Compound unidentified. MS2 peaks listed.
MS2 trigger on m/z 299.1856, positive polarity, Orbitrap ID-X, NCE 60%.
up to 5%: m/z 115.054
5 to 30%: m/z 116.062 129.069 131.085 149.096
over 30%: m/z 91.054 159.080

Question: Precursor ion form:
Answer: [M+H]+
Question: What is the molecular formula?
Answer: C17H22N4O
Question: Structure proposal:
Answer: CC(C)n1cnnc1CNC(=O)c1ccc2c(c1)CCCC2
